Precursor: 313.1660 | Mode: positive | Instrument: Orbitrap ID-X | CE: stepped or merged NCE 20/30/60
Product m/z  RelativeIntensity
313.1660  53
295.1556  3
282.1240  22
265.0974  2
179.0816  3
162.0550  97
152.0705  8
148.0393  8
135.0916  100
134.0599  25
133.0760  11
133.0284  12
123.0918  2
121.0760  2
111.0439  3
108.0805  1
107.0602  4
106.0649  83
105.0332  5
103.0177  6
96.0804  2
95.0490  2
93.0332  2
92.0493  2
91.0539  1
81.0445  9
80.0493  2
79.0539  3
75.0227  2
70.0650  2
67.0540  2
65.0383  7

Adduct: [M+H]+
Candidate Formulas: C17H20N4O2 (+0.3 ppm), C9H22ClFN8O (-0.6 ppm), C12H23F3N4S (-2.7 ppm), C12H20F4N4O (+4.5 ppm), C16H24O6 (+4.6 ppm); 16 CHNOPSFCl formulas within 5 ppm
Formula: C17H20N4O2
Fragments: 282.1240 C16H16N3O2+, 162.0550 C9H8NO2+, 135.0916 C8H11N2+, 134.0599 C8H8NO+, 106.0649 C7H8N+
Rdbe: 10
Smiles: CNC(=O)c1cccc(C(=O)N2CCCCC2c2ccn[nH]2)c1
